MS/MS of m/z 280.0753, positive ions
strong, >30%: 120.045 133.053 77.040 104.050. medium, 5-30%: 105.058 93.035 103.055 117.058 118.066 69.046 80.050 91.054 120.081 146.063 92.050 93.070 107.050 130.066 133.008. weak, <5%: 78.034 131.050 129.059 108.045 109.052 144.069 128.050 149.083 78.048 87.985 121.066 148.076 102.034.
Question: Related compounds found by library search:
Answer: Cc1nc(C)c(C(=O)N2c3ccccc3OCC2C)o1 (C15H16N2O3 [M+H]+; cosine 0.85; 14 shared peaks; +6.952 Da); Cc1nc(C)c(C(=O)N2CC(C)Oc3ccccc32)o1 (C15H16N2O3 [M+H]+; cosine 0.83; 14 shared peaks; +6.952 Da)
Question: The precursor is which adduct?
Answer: [M+H]+
Question: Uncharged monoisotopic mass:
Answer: 279.0678
Question: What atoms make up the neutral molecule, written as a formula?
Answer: C12H13N3O3S
Question: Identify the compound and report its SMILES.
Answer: CC1CN(S(=O)(=O)c2cn[nH]c2)c2ccccc2O1
Question: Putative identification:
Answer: 2-methyl-4-(1H-pyrazole-4-sulfonyl)-3,4-dihydro-2H-1,4-benzoxazine
Question: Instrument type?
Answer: Bruker timsTOF Pro 2
Question: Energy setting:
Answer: 60 eV
Question: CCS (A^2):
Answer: 164.3
